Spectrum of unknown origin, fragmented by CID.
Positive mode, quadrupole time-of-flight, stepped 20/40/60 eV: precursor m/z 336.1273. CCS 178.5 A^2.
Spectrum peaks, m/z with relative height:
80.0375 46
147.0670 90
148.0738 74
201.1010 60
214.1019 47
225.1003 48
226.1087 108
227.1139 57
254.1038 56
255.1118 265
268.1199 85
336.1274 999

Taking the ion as [M+H]+, the neutral mass is 336.1273 - 1.0073 = 335.1200 Da.
Entry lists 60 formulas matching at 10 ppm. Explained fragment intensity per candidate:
C15H15F2N5O2 +1.9 ppm, 100%
C10H16ClF2N9 +4.5 ppm, 100%
C15H18FN5OS -4.7 ppm, 100%
C18H14FN5O +5.3 ppm, 100%
No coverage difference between C15H15F2N5O2 and C10H16ClF2N9 was observed; formula = C15H15F2N5O2 (+1.9 ppm, RDBE 10).
Can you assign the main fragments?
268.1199 C14H14N5O+, loss of CH2F2O
254.1038 C13H12N5O+, loss of C2H4F2O
226.1087 C12H12N5+, loss of C3H4F2O2
147.0670 C7H7N4+, loss of C8H9F2NO2
Explained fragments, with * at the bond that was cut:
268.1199 *c1ccc(Nc2nc(C)nc3c2cnn3C)cc1OC
147.0670 *c1nc(C)nc2c1cnn2C
Pretty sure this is N-[4-(difluoromethoxy)-3-methoxyphenyl]-1,6-dimethyl-1H-pyrazolo[3,4-d]pyrimidin-4-amine, C15H15F2N5O2, SMILES COc1cc(Nc2nc(C)nc3c2cnn3C)ccc1OC(F)F.
